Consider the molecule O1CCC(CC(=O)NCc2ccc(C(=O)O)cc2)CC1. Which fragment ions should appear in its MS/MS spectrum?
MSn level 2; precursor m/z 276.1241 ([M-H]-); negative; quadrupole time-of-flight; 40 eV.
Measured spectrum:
112.0766   25%
124.0761   3%
142.0871   100%
232.1359   5%
